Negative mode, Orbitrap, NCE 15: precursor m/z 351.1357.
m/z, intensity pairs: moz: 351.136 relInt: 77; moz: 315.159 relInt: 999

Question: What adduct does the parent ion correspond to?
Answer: [M+Cl]-
Question: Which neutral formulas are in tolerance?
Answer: C20H25FS (+0.6 ppm), C9H26Cl2N8 (+1.7 ppm), C17H26F2OS (-3.0 ppm), C19H24O4 (-3.7 ppm), C11H26ClFN4O3 (-4.6 ppm); 14 CHNOPSFCl formulas within 5 ppm
Question: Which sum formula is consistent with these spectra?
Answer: C19H24O4
Question: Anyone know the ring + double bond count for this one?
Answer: 8
Question: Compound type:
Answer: Dibenzylbutane lignans
Question: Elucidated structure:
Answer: c1(O)cc(CC(C)C(C)Cc2ccc(O)c(OC)c2)ccc1O
Question: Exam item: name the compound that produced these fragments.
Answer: Heminordihydroguaiaretic acid
